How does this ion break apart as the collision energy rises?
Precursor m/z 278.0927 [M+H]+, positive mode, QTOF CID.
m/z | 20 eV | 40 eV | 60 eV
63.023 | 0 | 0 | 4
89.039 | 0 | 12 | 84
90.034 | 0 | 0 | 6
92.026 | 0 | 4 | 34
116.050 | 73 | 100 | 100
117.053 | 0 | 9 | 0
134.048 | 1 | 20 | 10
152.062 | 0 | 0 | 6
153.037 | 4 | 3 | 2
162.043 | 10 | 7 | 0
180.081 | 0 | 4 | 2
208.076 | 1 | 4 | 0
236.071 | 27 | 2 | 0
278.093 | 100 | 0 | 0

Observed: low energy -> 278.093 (C16H12N3O2+) base peak; high energy -> 116.050 (C8H6N+) base peak.
Question: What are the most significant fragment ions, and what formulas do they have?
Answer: 236.071 C15H10NO2+, 134.048 C7H6N2O+, 116.050 C8H6N+, 89.039 C7H5+
Question: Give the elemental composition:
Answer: C16H11N3O2
Question: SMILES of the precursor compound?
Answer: N#Cc1ccccc1COc1ccc(-c2nnco2)cc1
